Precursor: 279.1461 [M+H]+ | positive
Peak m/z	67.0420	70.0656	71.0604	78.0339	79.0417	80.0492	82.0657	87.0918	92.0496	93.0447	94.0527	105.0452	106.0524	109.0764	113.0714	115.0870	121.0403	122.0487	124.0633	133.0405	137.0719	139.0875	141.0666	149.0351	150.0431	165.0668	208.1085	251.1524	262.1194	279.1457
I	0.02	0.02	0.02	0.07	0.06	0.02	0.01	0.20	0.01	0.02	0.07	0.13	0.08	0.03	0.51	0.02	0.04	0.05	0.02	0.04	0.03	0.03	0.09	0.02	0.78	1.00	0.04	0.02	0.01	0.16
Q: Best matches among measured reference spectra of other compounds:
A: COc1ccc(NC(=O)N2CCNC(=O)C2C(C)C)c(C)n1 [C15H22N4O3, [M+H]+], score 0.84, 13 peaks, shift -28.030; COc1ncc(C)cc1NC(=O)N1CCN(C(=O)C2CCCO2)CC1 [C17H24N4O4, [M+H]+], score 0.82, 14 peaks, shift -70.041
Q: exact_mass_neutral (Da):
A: 278.1379
Q: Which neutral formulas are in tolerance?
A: C13H18N4O3 (+3.4 ppm), C10H22N4O3S (-8.8 ppm), C8H16F2N8O (-9.7 ppm); 14 CHNOPSFCl formulas within 10 ppm
Q: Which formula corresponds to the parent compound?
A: C13H18N4O3
Q: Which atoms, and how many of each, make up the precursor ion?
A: C13H19N4O3+
Q: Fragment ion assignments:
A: 165.0668 C8H9N2O2+, 150.0431 C7H6N2O2+, 141.0666 C6H9N2O2+, 113.0714 C5H9N2O+, 106.0524 C6H6N2+, 105.0452 C6H5N2+, 94.0527 C5H6N2+, 87.0918 C4H11N2+
Q: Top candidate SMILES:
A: COc1ncc(C)cc1NC(=O)N1CCNC(=O)C1C
Q: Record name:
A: N-(2-methoxy-5-methylpyridin-3-yl)-2-methyl-3-oxopiperazine-1-carboxamide
Q: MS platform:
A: Bruker timsTOF Pro 2
Q: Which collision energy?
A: stepped 20/40/60 eV
Q: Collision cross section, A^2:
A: 169.7
